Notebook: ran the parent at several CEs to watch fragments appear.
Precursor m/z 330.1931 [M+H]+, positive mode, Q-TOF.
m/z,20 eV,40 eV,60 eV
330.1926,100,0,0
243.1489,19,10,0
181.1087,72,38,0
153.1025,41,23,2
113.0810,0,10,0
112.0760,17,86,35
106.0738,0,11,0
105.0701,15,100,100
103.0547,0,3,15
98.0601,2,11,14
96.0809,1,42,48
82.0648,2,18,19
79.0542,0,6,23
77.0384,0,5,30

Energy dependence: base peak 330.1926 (C17H24N5O2+) at low CE -> 105.0701 (C8H9+) at high CE.
{"fragments": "243.1489 C15H19N2O+, 181.1087 C8H13N4O+, 153.1025 C8H13N2O+, 112.0760 C6H10NO+, 105.0701 C8H9+, 103.0547 C8H7+, 98.0601 C5H8NO+, 96.0809 C6H10N+", "formula": "C17H23N5O2", "smiles": "Cc1cccc(CNC(=O)CN2CCC(O)(Cn3ccnn3)C2)c1"}
